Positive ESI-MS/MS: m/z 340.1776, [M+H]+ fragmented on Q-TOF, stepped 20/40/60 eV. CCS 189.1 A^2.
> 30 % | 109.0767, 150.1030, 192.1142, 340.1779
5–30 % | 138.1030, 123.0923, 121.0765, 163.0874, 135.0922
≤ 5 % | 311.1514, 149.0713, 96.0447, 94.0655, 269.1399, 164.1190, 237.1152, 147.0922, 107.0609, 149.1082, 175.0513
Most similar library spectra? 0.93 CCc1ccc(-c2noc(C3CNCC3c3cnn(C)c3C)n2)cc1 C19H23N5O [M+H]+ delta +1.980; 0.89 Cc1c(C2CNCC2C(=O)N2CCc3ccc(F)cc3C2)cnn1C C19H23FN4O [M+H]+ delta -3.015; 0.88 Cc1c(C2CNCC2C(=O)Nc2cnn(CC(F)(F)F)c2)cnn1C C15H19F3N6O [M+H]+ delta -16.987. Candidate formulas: C18H21N5O2 (+2.4 ppm), C10H22F5N5O2 (+2.8 ppm), C10H25N7O4S (+4.3 ppm), C15H27F2NO3S (+6.9 ppm); 33 CHNOPSFCl formulas within 10 ppm. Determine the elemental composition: C18H21N5O2. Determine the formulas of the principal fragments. 192.1142 C10H14N3O+, 150.1030 C8H12N3+, 109.0767 C6H9N2+. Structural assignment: c1(-c2noc(C3CNCC3c3cnn(C)c3C)n2)ccccc1OC.
